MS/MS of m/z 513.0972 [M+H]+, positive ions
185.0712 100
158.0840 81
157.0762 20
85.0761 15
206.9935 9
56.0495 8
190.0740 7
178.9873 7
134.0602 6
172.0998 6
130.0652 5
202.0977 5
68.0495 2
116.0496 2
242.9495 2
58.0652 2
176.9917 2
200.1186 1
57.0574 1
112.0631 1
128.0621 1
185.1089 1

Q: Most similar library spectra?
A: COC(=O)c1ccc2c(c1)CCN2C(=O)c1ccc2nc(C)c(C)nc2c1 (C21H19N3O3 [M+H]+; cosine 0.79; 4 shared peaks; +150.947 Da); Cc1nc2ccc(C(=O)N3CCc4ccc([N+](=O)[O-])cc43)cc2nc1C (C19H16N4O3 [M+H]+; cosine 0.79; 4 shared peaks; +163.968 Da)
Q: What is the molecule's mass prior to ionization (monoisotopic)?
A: 512.0897
Q: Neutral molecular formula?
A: C22H20ClF3N4O3S
Q: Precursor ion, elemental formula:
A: C22H21ClF3N4O3S+
Q: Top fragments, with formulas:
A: 185.0712 C11H9N2O+, 158.0840 C10H10N2+, 157.0762 C10H9N2+, 85.0761 C4H9N2+, 56.0495 C3H6N+
Q: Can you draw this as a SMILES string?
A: Cc1ccnn1-c1ccc(C(=O)N2CCN(S(=O)(=O)c3ccc(Cl)c(C(F)(F)F)c3)CC2)cc1
Q: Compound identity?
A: Smurf1-IN-A01
Q: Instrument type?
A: Orbitrap ID-X
Q: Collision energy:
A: NCE 60
